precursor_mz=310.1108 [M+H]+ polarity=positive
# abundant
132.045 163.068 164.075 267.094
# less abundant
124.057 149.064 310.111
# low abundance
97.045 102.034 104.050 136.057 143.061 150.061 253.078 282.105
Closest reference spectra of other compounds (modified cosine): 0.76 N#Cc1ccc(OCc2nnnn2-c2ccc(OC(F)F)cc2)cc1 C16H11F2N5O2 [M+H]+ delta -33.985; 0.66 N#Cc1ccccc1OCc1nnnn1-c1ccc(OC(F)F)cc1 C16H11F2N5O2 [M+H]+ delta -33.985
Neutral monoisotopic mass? 309.1026
What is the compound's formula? C16H12FN5O
Major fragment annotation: 132.045 C8H6NO+
Putative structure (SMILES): Cc1ccc(F)c(-n2nnnc2COc2ccccc2C#N)c1
MS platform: Bruker timsTOF Pro 2
Collision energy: 20 eV
Collision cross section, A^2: 168.3
